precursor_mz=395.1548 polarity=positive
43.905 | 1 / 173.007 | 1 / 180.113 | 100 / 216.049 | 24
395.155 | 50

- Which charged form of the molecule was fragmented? [M+H]+
- Which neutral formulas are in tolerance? C16H26O11 (0.0 ppm), C18H23FN4O3S (+0.1 ppm), C29H18N2 (+1.3 ppm), C18H21ClF2N6 (-2.3 ppm), C15H24F2N4O4S (-2.8 ppm); 67 CHNOPSFCl formulas within 5 ppm
- Formula: C18H23FN4O3S
- Hydrogen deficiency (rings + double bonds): 9
- Functional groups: sulfonamide; benzene ring; piperidine; pyrimidine; aryl fluoride
- Annotated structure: Cc1cc(S(=O)(=O)NCCOc2cc(N3CCCCC3)ncn2)ccc1F
- MS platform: Orbitrap ID-X
- CE: 20% (normalized)
